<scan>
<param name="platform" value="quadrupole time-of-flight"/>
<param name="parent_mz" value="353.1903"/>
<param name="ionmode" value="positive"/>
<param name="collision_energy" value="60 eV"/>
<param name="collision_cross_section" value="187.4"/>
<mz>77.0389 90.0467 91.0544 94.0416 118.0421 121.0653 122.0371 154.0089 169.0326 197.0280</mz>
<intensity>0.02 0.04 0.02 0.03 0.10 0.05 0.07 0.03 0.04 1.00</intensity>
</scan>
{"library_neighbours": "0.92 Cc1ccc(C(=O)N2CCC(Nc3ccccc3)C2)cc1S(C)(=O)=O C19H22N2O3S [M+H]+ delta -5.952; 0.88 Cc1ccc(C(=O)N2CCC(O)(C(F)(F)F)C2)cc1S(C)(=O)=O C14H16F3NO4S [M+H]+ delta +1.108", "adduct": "[M+H]+", "candidate_formulas": "C18H28N2O3S (+2.7 ppm), C15H26F2N2O5 (+5.8 ppm), C16H27F3N2OS (+9.7 ppm); 45 CHNOPSFCl formulas within 10 ppm", "formula": "C18H28N2O3S", "rdbe": "6", "smiles": "CCN(CCCN1CCCC1)C(=O)c1ccc(C)c(S(C)(=O)=O)c1"}
